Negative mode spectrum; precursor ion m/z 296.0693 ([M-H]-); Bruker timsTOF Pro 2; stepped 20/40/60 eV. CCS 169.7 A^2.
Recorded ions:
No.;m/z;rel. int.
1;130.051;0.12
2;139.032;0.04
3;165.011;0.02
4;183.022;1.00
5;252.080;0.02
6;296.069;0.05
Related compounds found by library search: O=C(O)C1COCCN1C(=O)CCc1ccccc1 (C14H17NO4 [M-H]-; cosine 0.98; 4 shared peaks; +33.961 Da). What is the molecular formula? C14H16ClNO4. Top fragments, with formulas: 139.032 C8H8Cl-; 130.051 C5H8NO3-. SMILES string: O=C(O)C1COCCN1C(=O)CCc1ccc(Cl)cc1.
